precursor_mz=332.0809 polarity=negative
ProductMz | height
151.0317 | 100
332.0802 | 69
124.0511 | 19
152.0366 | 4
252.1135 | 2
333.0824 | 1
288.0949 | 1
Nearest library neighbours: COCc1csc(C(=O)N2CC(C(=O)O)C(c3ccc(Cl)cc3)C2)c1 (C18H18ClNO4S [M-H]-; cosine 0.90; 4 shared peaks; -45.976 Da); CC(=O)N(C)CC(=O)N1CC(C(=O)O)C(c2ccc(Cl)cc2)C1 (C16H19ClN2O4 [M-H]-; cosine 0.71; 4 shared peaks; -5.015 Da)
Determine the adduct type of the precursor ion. [M-H]-
MolecularFormula: C16H16ClN3O3
Composition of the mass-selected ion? C16H15ClN3O3-
Which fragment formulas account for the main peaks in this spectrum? 151.0317 C9H8Cl-, 124.0511 C5H6N3O-
What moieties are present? carboxylic acid; amide; benzene ring; pyrrolidine; pyrazole; aryl chloride
Predicted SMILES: Cn1cc(C(=O)N2CC(C(=O)O)C(c3ccc(Cl)cc3)C2)cn1
Identify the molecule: (3S,4R)-4-(4-chlorophenyl)-1-(1-methyl-1H-pyrazole-4-carbonyl)pyrrolidine-3-carboxylic acid
Instrument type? Bruker timsTOF Pro 2
CE: 20 eV
CCS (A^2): 188.3
